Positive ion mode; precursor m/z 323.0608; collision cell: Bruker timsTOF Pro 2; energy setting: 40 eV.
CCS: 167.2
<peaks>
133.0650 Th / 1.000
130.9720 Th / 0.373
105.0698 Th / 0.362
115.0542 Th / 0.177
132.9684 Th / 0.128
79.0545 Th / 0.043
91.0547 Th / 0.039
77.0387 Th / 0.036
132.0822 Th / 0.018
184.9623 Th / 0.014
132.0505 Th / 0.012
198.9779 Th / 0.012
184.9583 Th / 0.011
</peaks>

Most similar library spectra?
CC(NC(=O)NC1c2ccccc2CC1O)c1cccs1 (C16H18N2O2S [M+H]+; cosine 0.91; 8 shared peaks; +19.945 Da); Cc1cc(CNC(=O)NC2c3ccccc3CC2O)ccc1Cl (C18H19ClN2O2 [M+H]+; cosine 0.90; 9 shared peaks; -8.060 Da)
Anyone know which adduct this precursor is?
[M+H]+
If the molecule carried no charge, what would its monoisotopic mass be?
322.0543
Formula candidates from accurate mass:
C11H13F3N4S2 (+0.5 ppm), C14H17Cl2FO3 (-1.1 ppm), C15H15ClN2O2S (-2.3 ppm); 95 CHNOPSFCl formulas within 10 ppm
What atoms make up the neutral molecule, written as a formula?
C15H15ClN2O2S
Which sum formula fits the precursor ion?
C15H16ClN2O2S+
Double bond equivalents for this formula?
9
Best-matching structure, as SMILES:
O=C(NCc1ccc(Cl)s1)NC1c2ccccc2CC1O
